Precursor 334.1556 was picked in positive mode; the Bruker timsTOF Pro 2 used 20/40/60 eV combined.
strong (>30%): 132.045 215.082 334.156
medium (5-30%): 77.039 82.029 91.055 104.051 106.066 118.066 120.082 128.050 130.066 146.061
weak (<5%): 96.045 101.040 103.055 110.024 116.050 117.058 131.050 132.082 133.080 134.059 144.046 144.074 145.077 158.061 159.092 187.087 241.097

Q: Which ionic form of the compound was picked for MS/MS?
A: [M+H]+
Q: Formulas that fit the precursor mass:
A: C20H19N3O2 (+1.8 ppm), C12H23N5O4S (+3.7 ppm), C12H24ClN7S (-5.8 ppm), C11H26F2N3O2PS (+9.6 ppm); 47 CHNOPSFCl formulas within 10 ppm
Q: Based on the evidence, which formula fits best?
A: C20H19N3O2
Q: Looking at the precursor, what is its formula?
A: C20H20N3O2+
Q: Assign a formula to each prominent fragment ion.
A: 215.082 C12H11N2O2+, 132.045 C8H6NO+, 128.050 C9H6N+, 118.066 C8H8N+, 82.029 C4H4NO+
Q: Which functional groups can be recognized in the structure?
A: amide, aniline nitrogen, benzene ring
Q: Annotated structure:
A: Cc1cc(C(=O)Nc2ccccc2CN2CCc3ccccc32)on1
